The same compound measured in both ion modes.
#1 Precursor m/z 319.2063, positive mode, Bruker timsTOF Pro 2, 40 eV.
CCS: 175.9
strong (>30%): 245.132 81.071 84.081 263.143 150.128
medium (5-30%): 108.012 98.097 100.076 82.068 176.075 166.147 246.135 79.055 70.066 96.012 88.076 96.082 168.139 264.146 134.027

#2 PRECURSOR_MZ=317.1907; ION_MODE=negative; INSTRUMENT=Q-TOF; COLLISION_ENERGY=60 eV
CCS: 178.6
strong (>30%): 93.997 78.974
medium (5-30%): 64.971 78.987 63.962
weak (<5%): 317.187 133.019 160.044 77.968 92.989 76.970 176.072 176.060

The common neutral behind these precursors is 318.1990 from 319.2063 as [M+H]+, 318.1980 from 317.1907 as [M-H]-.
- Molecular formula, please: C15H30N2O3S
- Which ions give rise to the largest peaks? from the [M-H]- precursor, 93.997 CH4NO2S-; 78.987 CH3O2S-; 78.974 HNO2S-; 64.971 HO2S-; 63.962 O2S-
- What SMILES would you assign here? CC1(C)CC(NCC2CCCC2NS(C)(=O)=O)C(C)(C)O1
- Name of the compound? N-(2-{[(2,2,5,5-tetramethyloxolan-3-yl)amino]methyl}cyclopentyl)methanesulfonamide
